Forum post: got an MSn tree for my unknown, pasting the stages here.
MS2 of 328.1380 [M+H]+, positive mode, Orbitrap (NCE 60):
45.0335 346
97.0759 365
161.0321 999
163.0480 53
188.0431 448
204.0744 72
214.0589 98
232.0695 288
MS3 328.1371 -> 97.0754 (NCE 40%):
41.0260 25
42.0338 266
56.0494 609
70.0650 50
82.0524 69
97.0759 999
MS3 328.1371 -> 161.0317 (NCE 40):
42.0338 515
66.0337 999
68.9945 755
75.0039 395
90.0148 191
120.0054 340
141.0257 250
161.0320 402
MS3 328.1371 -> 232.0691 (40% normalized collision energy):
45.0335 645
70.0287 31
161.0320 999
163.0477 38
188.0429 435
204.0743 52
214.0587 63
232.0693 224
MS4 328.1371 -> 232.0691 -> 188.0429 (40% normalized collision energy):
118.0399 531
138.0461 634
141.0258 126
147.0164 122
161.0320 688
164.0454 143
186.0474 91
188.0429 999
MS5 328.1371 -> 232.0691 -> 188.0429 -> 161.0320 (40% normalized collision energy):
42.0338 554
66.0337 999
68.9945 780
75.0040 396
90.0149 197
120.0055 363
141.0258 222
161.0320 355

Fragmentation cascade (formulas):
C14H17F3N5O+ -(C9H8F3N3O)-> C5H9N2+
C14H17F3N5O+ -(C8H13N3O)-> C6H4F3N2+
C14H17F3N5O+ -(C5H8N2)-> C9H9F3N3O+ -(C2H4O)-> C7H5F3N3+ -(CHN)-> C6H4F3N2+
formula	C14H16F3N5O
smiles	Cc1cc(C)n(CCNC(=O)c2cc(C(F)(F)F)nc(C)n2)n1
